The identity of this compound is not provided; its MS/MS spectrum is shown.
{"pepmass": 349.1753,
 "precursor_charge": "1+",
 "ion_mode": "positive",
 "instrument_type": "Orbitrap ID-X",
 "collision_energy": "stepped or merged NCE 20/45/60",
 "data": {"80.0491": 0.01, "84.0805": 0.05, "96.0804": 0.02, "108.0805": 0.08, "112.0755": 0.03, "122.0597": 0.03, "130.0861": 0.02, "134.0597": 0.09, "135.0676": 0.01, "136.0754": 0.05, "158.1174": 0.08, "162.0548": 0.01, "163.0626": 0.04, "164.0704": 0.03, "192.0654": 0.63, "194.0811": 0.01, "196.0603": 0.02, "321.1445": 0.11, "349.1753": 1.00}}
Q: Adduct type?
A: [M+H]+
Q: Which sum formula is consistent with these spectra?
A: C18H24N2O5
Q: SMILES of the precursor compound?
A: CCOC(=O)C1CCCN(C(=O)c2c(OC)cc(=O)n3c2CCC3)C1
Q: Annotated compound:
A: ethyl 1-(7-methoxy-5-oxo-1,2,3,5-tetrahydroindolizine-8-carbonyl)piperidine-3-carboxylate
